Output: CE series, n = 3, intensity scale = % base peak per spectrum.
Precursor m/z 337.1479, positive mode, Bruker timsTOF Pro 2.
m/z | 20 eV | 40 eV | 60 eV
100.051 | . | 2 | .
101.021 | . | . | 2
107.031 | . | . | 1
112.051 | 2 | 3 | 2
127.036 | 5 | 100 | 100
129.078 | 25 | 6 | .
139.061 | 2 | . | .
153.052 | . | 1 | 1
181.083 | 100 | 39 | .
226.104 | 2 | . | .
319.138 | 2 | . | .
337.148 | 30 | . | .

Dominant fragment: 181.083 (C11H11F2+) at low energy, 127.036 (C7H5F2+) at high energy.
Question: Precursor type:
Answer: [M+H]+
Question: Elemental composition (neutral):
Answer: C16H18F2N4O2
Question: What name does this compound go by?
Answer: 1-(2,4-difluorophenyl)-N-[2-(5-oxo-4,5-dihydro-1H-1,2,4-triazol-3-yl)ethyl]cyclopentane-1-carboxamide
Question: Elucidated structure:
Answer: O=C(NCCc1n[nH]c(=O)[nH]1)C1(c2ccc(F)cc2F)CCCC1
